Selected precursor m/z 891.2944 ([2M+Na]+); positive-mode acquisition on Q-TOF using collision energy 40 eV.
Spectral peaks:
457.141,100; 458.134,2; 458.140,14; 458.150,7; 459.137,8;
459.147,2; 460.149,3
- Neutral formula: C21H26N2O6S
- Parent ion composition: C42H52N4NaO12S2+
